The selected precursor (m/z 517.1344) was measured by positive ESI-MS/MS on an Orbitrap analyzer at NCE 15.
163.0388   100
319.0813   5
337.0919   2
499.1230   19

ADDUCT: [M+H]+
FORMULA: C25H24O12
PRECURSOR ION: C25H25O12+
CLASS: Alcohols and polyols
NP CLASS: Shikimates and Phenylpropanoids; Phenylpropanoids (C6-C3)
NAME: Dicaffeoylquinic acid
SMILES: O=C(C=Cc1ccc(O)c(O)c1)OC1CC(O)(C(=O)O)CC(OC(=O)C=Cc2ccc(O)c(O)c2)C1O
